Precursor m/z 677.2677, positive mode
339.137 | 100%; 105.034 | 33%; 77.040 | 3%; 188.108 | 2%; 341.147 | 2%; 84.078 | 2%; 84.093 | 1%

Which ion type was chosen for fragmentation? [2M+H]+. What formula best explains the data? C16H22N2O4S. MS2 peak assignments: 339.137 C16H23N2O4S+; 105.034 C7H5O+. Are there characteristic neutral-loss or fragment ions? 105.034 = benzoyl. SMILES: C(C(=O)NC1CCN(C(=O)c2ccccc2)CC1)S(=O)(=O)CC. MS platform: Bruker timsTOF Pro 2. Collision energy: 20/40/60 eV combined. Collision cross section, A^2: 245.2.
